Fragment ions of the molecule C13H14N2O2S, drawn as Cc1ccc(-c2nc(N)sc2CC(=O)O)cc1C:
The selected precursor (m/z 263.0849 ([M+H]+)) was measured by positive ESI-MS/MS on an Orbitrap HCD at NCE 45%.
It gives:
BEGIN PEAKS
	142.078, 7
	158.096, 9
	175.058, 100
	190.068, 6 C11H12NS+
	202.056, 11 C11H10N2S+
	204.071, 12 C11H12N2S+
	217.079, 14 C12H13N2S+
	263.085, 5 C13H15N2O2S+
END PEAKS
